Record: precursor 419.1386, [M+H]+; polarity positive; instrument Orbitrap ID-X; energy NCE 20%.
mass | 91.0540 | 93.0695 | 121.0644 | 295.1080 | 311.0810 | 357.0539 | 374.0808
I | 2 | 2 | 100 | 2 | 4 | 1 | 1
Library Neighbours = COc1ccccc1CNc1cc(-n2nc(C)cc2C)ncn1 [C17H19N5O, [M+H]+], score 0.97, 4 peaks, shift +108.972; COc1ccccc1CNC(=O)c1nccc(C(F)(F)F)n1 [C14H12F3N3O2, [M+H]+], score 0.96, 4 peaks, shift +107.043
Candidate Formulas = C19H22N4O5S (+0.6 ppm), C13H25Cl2F5N4O (-3.0 ppm), C21H24Cl2N4O (-3.3 ppm); 103 CHNOPSFCl formulas within 5 ppm
Formula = C19H22N4O5S
Diagnostic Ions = 91.0540 = benzyl/tropylium
Name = 5-(4-{[(2-METHOXYPHENYL)METHYL]SULFAMOYL}-5-METHYLFURAN-2-YL)-N,N-DIMETHYL-1H-PYRAZOLE-4-CARBOXAMIDE
Smiles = c1(S(=O)(=O)NCc2ccccc2OC)cc(-c2[nH]ncc2C(=O)N(C)C)oc1C
